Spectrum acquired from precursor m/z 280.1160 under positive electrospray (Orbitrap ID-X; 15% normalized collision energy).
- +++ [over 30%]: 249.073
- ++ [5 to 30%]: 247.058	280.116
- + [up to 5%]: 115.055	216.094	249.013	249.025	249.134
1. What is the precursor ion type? [M+H]+
2. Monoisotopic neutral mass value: 279.1082
3. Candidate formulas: C18H17NS (+2.0 ppm), C9H17F4NO4 (-2.3 ppm), C8H18N5O4P (-3.3 ppm), C10H21N3O2S2 (+4.3 ppm); 11 CHNOPSFCl formulas within 5 ppm
4. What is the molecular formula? C18H17NS
5. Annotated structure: CNCc1ccccc1Sc1cccc2ccccc12
6. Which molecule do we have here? IFN alpha-IFNAR-IN-1
